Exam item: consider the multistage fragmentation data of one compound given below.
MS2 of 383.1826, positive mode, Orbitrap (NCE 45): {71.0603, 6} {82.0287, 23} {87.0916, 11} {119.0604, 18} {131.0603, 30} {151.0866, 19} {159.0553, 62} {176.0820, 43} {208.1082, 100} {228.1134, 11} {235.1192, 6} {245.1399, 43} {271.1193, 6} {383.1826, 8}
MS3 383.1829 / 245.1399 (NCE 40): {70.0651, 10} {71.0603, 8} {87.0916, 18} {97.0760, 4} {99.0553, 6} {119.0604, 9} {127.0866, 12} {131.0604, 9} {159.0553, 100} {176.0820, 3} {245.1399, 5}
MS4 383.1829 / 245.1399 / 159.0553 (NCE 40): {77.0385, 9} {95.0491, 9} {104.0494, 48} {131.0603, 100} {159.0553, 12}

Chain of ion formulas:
C19H23N6O3+, minus C6H6N2O2 gives C13H17N4O+, minus C4H10N2 gives C9H7N2O+
Q: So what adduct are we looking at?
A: [M+H]+
Q: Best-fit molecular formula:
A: C19H22N6O3
Q: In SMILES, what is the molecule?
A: C1CN(c2cc(=O)n(C)c(=O)n2C)CC1NC(=O)Cn1cnc2ccccc21
